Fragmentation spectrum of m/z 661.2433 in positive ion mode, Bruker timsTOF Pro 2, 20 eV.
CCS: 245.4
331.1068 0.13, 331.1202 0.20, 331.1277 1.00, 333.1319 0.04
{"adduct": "[2M+H]+", "formula": "C15H17F3N2O3"}
